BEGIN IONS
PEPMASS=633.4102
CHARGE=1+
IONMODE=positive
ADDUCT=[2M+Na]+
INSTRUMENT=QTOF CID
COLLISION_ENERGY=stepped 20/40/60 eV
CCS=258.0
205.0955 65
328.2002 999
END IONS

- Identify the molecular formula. C17H27N3O2
- Label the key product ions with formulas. 328.2002 C17H27N3NaO2+; 205.0955 C9H14N2NaO2+
- Rings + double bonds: 6
- What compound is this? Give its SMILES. CC(NC(=O)N1CC2CC=CCC2C1)C(=O)N1CCCCC1
